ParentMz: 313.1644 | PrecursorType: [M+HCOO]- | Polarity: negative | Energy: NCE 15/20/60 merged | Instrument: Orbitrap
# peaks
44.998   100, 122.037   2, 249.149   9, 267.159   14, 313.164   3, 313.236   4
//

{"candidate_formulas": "C9H25N4O3P (-0.9 ppm), C10H25ClN4O2 (-1.5 ppm), C13H26F2OS (-3.9 ppm), C15H24O4 (-4.7 ppm); 7 CHNOPSFCl formulas within 5 ppm", "formula": "C15H24O4", "fragments": "267.159 C15H23O4-, 249.149 C15H21O3-", "neutral_losses": "CH2O2 (formic acid from the adduct) to 267.159", "class": "Organoheterocyclic compounds / Oxepanes", "groups": "alcohol; epoxide", "smiles": "C1(C(=C)C)CC(O)C(C)C12CC(O)C1(C)OC1C2O"}
